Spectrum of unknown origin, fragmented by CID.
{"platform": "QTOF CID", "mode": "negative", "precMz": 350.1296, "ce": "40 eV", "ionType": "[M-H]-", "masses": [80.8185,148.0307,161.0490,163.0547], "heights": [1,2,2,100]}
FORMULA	C15H21N5O3S
GROUPS	sulfonamide; urea; pyridine; pyrrolidine; imidazole
SMILES	CS(=O)(=O)NC1CCN(C(=O)NCCc2cn3ccccc3n2)C1
